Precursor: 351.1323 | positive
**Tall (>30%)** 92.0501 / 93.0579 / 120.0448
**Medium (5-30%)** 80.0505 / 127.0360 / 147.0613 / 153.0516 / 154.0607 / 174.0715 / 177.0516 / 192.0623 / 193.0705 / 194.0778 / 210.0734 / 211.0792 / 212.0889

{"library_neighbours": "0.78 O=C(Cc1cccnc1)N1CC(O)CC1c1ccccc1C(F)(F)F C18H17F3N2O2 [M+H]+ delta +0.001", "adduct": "[M+H]+", "neutral_mass": "350.1242", "formula": "C18H17F3N2O2", "precursor_ion": "C18H18F3N2O2+", "fragments": "194.0778 C11H10F2N+; 192.0623 C11H8F2N+; 153.0516 C9H7F2+; 120.0448 C7H6NO+; 93.0579 C6H7N+", "smiles": "O=C(Cc1cccnc1)N1CC(O)CC1c1cccc(C(F)(F)F)c1", "instrument": "Bruker timsTOF Pro 2", "collision_energy": "60 eV", "ccs": "175.5"}
